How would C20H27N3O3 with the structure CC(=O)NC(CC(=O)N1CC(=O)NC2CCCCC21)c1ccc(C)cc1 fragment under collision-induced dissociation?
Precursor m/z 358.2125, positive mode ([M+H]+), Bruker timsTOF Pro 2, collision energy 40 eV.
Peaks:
[79.055;0.04 81.071;0.32 98.097;0.40 101.035;0.30 117.070;0.08 120.082;1.00 125.108;0.06 145.066;0.72 153.104;0.50 162.092;0.33 181.098;0.36]
Ion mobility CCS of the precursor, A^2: 261.8
